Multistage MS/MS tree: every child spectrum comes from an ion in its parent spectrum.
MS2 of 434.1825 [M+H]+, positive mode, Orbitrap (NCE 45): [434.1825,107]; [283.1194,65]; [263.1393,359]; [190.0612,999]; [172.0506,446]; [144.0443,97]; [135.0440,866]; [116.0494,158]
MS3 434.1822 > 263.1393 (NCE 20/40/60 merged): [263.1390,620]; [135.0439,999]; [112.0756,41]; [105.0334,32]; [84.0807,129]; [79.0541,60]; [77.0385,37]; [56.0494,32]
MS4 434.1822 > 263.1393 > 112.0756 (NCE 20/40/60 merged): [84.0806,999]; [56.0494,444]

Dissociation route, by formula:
C23H24N5O4+ -(C9H5N3O)-> C14H19N2O3+ -(C8H9NO2)-> C6H10NO+
formula	C23H23N5O4
name	N-[(2H-1,3-BENZODIOXOL-5-YL)METHYL]-1-[5-(PYRIDIN-4-YL)-1H-PYRAZOLE-3-CARBONYL]PIPERIDINE-3-CARBOXAMIDE
smiles	c12cc(CNC(=O)C3CCCN(C(=O)c4cc(-c5ccncc5)n[nH]4)C3)ccc1OCO2
